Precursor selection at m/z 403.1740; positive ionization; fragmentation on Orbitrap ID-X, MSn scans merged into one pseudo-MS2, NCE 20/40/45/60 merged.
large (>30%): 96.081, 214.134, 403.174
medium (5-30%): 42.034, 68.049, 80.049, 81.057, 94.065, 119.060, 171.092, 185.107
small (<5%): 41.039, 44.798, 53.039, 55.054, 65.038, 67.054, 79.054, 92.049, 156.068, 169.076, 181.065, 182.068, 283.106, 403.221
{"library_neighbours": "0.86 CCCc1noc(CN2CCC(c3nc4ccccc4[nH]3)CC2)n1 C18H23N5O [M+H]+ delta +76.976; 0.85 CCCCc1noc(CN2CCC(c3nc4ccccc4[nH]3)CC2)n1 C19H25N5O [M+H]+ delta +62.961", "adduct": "[M+H]+", "candidate_formulas": "C21H21F3N4O (-0.1 ppm), C16H35O5PS2 (+0.9 ppm), C20H32Cl2N2S (+1.0 ppm); 63 CHNOPSFCl formulas within 5 ppm", "formula": "C21H21F3N4O", "fragments": "214.134 C13H16N3+; 96.081 C6H10N+; 94.065 C6H8N+; 80.049 C5H6N+; 42.034 C2H4N+", "smiles": "O=C(CN1CCC(c2nc3ccccc3[nH]2)CC1)Nc1ccccc1C(F)(F)F"}
